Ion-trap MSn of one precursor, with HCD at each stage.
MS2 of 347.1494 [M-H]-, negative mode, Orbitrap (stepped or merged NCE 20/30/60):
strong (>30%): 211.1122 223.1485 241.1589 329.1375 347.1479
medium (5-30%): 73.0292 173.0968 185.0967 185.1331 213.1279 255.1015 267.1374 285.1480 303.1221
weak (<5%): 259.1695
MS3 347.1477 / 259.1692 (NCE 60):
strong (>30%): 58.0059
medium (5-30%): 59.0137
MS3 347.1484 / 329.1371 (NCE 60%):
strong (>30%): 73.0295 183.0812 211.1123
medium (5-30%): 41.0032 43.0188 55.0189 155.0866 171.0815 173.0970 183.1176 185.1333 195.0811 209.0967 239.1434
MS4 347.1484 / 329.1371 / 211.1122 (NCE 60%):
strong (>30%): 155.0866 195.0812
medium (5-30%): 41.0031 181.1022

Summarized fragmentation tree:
C19H23O6-, minus C2O4 gives C17H23O2-
C19H23O6-, minus H2O gives C19H21O5-, minus C4H6O4 gives C15H15O-
Write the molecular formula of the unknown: C19H24O6. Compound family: Lipids and lipid-like molecules > Prenol lipids > Diterpenoids. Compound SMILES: C=C1CC23CC1CCC2C12OC(=O)C(C)(C(O)CC1O)C2C3C(=O)O. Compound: Gibberellin A54. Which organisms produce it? Gibberella fujikuroi, Fusarium fujikuroi.
